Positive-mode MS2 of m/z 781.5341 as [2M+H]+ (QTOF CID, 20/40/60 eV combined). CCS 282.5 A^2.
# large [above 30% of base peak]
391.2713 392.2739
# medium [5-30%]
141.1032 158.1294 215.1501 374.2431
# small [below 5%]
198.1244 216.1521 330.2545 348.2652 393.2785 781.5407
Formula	C21H34N4O3
Smiles	NC(=O)N1CCCC(CNC(=O)CNC(=O)CC23CC4CC(CC(C4)C2)C3)C1
